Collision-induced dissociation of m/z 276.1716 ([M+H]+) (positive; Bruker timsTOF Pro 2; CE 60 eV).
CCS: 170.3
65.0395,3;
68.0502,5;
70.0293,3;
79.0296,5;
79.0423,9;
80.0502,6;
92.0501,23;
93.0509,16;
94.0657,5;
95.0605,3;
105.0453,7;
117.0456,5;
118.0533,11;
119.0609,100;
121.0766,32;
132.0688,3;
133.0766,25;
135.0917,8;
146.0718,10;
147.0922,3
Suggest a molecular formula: C15H21N3O2
What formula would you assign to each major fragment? 146.0718 C8H8N3+, 121.0766 C7H9N2+, 119.0609 C7H7N2+, 118.0533 C7H6N2+, 105.0453 C6H5N2+, 92.0501 C6H6N+, 80.0502 C5H6N+, 79.0423 C5H5N+
Connectivity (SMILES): CCC1(C)COCCN1C(=O)c1ccnc(C2CC2)n1
